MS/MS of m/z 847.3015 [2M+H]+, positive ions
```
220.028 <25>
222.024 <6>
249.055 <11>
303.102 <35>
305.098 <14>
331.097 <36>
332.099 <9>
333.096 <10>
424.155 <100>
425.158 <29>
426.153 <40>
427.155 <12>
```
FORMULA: C22H22ClN5O2
SMILES: Cc1nn(-c2cccc(Cl)c2)nc1C(=O)N1CCC(C(=O)Nc2ccccc2)CC1
INSTRUMENT: Bruker timsTOF Pro 2
COLLISION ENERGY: stepped 20/40/60 eV
CCS: 287.8
